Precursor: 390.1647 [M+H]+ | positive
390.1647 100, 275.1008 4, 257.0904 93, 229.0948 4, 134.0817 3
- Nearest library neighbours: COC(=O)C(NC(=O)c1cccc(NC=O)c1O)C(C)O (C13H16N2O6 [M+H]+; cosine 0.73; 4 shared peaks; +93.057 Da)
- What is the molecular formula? C17H22F3N3O4
- Molecular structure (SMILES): COCCN(CC(=O)O)C(=O)C1CCCN(c2ncccc2C(F)(F)F)C1
- Which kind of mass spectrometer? Bruker timsTOF Pro 2
- Collision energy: 20 eV
- CCS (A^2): 181.8
